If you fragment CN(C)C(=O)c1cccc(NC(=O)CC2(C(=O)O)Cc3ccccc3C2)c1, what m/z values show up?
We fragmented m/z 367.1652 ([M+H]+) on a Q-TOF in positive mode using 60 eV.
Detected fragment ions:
ms2 = {
    220.1131: (83, "C16H14N+"),
    205.0902: 78,
    204.0829: 113,
    146.0249: (259, "C8H4NO2+"),
    129.0705: (1000, "C10H9+"),
    128.0629: (413, "C10H8+"),
    127.0554: (153, "C10H7+"),
    120.0455: (181, "C7H6NO+"),
    103.0188: (122, "C7H3O+"),
    92.0504: (182, "C6H6N+"),
    91.0553: (109, "C7H7+"),
    72.0457: (78, "C3H6NO+")
}
